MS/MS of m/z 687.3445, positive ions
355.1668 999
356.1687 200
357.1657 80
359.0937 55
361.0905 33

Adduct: [2M+Na]+
Neutral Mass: 332.1770
Formula: C15H28N2O4S
Smiles: CN(C(=O)CC1(O)CCCCC1)C1CCN(S(C)(=O)=O)CC1
Instrument: Bruker timsTOF Pro 2
Collision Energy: 40 eV
Ccs: 249.8
